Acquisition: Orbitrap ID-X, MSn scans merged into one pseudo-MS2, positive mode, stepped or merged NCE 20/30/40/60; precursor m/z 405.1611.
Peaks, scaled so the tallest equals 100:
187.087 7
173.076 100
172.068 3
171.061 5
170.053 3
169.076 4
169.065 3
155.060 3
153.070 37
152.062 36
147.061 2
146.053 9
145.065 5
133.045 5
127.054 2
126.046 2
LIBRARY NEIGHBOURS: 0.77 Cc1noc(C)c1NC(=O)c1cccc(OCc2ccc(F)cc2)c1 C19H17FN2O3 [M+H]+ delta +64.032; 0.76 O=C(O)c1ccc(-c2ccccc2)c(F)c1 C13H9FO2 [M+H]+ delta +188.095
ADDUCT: [M+H]+
NEUTRAL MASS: 404.1536
FORMULA: C24H21FN2O3
FRAGMENTS: 187.087 C11H11N2O+; 173.076 C12H10F+; 153.070 C12H9+; 152.062 C12H8+; 146.053 C10H7F+
NAME: ONO-AE3-208
SMILES: CC(C(=O)Nc1cc(C#N)ccc1CCCC(=O)O)c1ccc(F)c2ccccc12
